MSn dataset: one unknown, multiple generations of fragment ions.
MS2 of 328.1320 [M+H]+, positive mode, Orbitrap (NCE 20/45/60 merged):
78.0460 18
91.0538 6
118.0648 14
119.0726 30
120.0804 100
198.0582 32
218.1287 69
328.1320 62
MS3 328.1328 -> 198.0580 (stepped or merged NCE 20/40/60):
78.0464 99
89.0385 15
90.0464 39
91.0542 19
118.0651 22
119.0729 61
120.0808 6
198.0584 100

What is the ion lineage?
C14H22N3O4S+ -(C5H10N2O2)-> C9H12NO2S+
formula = C14H21N3O4S
smiles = O=S(C)(=O)N(C)c1cccc(CNC(=O)NC2(C)COC2)c1
